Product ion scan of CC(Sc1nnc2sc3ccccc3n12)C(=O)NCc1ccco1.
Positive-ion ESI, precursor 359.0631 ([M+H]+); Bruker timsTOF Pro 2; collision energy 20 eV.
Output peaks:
262.0111: 1.00, 359.0636: 0.44, 81.0336: 0.35, 264.0073: 0.10, 234.0152: 0.04, 152.0714: 0.02
Collision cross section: 182.5
